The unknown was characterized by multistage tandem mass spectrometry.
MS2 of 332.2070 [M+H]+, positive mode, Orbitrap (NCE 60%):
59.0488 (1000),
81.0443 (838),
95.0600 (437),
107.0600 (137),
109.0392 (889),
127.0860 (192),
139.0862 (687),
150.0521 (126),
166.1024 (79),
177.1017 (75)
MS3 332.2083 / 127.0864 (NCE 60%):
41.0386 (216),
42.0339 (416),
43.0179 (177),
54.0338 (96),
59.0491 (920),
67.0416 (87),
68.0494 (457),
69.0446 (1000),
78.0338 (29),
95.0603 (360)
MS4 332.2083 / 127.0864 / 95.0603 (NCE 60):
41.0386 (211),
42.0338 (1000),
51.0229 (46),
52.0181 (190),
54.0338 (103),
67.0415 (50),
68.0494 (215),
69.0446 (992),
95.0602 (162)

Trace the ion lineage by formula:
C17H26N5O2+, minus C11H15N3O gives C6H11N2O+, minus CH4O gives C5H7N2+
formula: C17H25N5O2
smiles: COCCn1cc(CNC(=O)c2cnn(C3CCCC3)c2C)cn1
